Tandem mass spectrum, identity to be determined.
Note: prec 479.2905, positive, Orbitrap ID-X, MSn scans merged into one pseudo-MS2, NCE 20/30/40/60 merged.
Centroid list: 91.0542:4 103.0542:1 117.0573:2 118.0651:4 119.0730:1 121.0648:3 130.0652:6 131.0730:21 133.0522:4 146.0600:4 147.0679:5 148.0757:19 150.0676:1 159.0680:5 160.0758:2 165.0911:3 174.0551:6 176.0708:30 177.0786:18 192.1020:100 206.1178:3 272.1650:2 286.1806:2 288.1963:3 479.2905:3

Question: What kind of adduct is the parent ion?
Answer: [M+H]+
Question: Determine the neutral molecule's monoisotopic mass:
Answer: 478.2832
Question: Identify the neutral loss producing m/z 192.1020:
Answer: C18H25NO2
Question: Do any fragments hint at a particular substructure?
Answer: 91.0542 = benzyl/tropylium
Question: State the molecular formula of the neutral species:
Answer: C29H38N2O4
Question: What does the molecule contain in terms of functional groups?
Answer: methoxy, secondary amine, tertiary amine, benzene ring
Question: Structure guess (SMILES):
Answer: CCC1=C(CC2NCCc3cc(OC)c(OC)cc32)CC2c3cc(OC)c(OC)cc3CCN2C1
Question: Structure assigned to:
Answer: Dehydroemetine
